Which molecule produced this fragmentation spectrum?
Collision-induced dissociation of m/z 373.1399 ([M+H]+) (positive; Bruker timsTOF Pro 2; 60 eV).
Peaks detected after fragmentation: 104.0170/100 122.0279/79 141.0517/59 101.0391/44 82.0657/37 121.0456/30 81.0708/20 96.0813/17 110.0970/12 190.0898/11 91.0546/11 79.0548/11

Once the [M+H]+ adduct is accounted for, M = 373.1399 - 1.0073 = 372.1326 Da.
Neutral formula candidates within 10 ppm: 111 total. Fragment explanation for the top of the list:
C12H20N8O4S -0.5 ppm, 100%
C17H20ClF3N4 -0.6 ppm, 100%
C17H22F2N2O3S +1.9 ppm, 100%
Both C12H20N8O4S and C17H22F2N2O3S rationalize the MS/MS pattern to the same extent, and the correct formula is C17H22F2N2O3S (+1.9 ppm, RDBE 7).
Breaking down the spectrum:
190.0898 C8H16NO2S+, loss of C9H7F2NO
141.0517 C8H7F2+, loss of C9H16N2O3S
122.0279 C3H8NO2S+, loss of C14H15F2NO
110.0970 C7H12N+, loss of C10H11F2NO3S
104.0170 C3H6NOS+, loss of C14H17F2NO2
101.0391 C8H5+, loss of C9H18F2N2O3S
96.0813 C6H10N+, loss of C11H13F2NO3S
82.0657 C5H8N+, loss of C12H15F2NO3S
81.0708 C6H9+, loss of C11H14F2N2O3S
Answer: N-[1-(2,3-difluorophenyl)ethyl]-5,5-dioxo-5lambda6-thia-8-azaspiro[3.6]decane-8-carboxamide; C17H22F2N2O3S; CC(NC(=O)N1CCC2(CCC2)S(=O)(=O)CC1)c1cccc(F)c1F
